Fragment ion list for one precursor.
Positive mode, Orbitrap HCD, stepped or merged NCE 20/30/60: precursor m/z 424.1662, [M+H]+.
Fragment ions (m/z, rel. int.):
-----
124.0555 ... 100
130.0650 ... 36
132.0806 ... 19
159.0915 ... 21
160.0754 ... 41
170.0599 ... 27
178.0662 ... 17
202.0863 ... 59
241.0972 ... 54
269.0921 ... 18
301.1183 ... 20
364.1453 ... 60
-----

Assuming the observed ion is [M+H]+, M is 424.1662 - 1.0073 = 423.1589 Da.
The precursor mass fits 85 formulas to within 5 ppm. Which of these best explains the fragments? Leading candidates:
C21H24F3N3OS -0.7 ppm, 100%
C18H23ClFN7O2 +0.8 ppm, 96%
C23H22FN3O4 -1.2 ppm, 100%
C14H24F2N7O4P -1.5 ppm, 100%
C15H24ClF2N7O3 -1.9 ppm, 100%
Rather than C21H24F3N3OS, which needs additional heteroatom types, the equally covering C23H22FN3O4 is selected (-1.2 ppm, RDBE 14).
The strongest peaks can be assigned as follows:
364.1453 C21H19FN3O2+, loss of C2H4O2
301.1183 C16H17N2O4+, loss of C7H6FN
241.0972 C14H13N2O2+, loss of C9H10FNO2
202.0863 C12H12NO2+, loss of C11H11FN2O2
170.0599 C11H8NO+, loss of C12H15FN2O3
160.0754 C10H10NO+, loss of C13H13FN2O3
159.0915 C10H11N2+, loss of C13H12FNO4; tryptophan immonium
130.0650 C9H8N+, loss of C14H15FN2O4; indolylmethyl (quinolinium)
124.0555 C7H7FN+, loss of C16H16N2O4
For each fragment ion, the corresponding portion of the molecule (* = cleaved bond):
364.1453 *C(Cc1c[nH]c2ccccc12)NC(=O)C1CC(=O)N(c2ccccc2F)C1
301.1183 *C(=O)CC(*)C(=O)NC(Cc1c[nH]c2ccccc12)C(=O)OC
202.0863 *C(Cc1c[nH]c2ccccc12)C(=O)OC
170.0599 *C(=O)C(*)Cc1c[nH]c2ccccc12
The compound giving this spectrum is EiM08-09419, C23H22FN3O4, SMILES COC(=O)C(Cc1c[nH]c2ccccc12)NC(=O)C1CC(=O)N(c2ccccc2F)C1.
